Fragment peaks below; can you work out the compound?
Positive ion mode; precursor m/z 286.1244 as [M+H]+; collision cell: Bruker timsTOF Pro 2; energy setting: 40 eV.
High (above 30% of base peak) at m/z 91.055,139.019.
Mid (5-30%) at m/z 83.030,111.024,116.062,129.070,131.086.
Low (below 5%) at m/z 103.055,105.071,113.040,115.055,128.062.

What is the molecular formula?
C17H16FNO2
Annotation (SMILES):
O=C(c1ccc(O)cc1F)N1CC(Cc2ccccc2)C1
